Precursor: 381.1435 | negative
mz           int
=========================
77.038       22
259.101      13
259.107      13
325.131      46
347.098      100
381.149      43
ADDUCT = [M-H]-
CANDIDATE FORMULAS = C19H21F3N2O3 (+0.9 ppm), C21H28ClFOS (-6.7 ppm), C15H28Cl2N4O3 (-8.0 ppm), C14H19F5N6O (-8.6 ppm), C17H29F2O3PS (-9.2 ppm); 109 CHNOPSFCl formulas within 10 ppm
FORMULA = C19H21F3N2O3
SMILES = Cc1noc(C)c1CNC(=O)C1(c2cccc(C(F)(F)F)c2)CCOCC1
INSTRUMENT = Bruker timsTOF Pro 2
COLLISION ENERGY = stepped 20/40/60 eV
CCS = 193.0
